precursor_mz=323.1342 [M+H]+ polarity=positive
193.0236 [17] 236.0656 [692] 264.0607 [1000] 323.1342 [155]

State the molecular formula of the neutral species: C15H19FN4OS
Interpreted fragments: 264.0607 C12H11FN3OS+, 236.0656 C11H11FN3S+
Suggested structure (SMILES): CC(C)NC(=O)CN(C)c1nnc(Cc2ccc(F)cc2)s1
Instrument: Bruker timsTOF Pro 2
CE: 20 eV
Collision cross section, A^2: 180.2
